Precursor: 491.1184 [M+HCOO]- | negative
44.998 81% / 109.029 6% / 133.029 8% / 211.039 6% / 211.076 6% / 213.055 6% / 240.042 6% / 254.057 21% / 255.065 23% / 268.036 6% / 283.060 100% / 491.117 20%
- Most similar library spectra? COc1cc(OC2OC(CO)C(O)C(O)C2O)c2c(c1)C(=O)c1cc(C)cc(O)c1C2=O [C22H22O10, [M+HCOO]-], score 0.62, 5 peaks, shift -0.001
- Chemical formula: C22H22O10
- Looking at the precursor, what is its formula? C23H23O12-
- For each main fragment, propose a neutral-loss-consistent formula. 283.060 C16H11O5-; 255.065 C15H11O4-; 44.998 CHO2-
- Class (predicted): Isoflavonoids / Furanoisoflavonoids
- NP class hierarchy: Shikimates and Phenylpropanoids; Isoflavonoids; Pterocarpan
- Top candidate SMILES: C12Oc3cc4c(cc3C1COc1cc(OC3OC(CO)C(O)C(O)C3O)ccc12)OCO4
- Exam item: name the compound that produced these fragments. Trifolirhizin
- Taxa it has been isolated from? Sophora flavescens, Trifolium pratense, Styphnolobium japonicum, among others
- Instrument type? Orbitrap ID-X, MSn scans merged into one pseudo-MS2
- Energy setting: merged NCE 15/20/40/60
